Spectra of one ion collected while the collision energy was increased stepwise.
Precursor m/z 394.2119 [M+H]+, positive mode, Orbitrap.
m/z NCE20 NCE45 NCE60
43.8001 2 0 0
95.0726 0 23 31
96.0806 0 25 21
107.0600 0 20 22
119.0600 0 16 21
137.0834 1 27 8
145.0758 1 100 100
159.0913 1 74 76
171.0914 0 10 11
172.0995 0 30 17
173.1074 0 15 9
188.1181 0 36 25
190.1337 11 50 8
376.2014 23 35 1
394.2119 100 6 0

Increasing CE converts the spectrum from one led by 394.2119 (C23H28N3O3+) to one led by 145.0758 (C9H9N2+).
Write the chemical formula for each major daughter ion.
376.2014 C23H26N3O2+; 190.1337 C11H16N3+; 188.1181 C11H14N3+; 173.1074 C11H13N2+; 172.0995 C11H12N2+; 171.0914 C11H11N2+; 159.0913 C10H11N2+; 145.0758 C9H9N2+
What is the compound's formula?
C23H27N3O3
Write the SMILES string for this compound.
CC1(C)Cc2cccc(OCC(=O)N3CCC4CN(c5ccccn5)CC43)c2O1
